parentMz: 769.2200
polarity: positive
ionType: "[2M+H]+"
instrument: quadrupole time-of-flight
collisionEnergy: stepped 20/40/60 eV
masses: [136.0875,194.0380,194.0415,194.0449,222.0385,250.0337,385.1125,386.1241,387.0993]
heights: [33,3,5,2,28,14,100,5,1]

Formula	C19H17FN4O2S
Smiles	Cc1sc(=O)n(CC(=O)Nc2ccc(C3CC3)nn2)c1-c1ccc(F)cc1
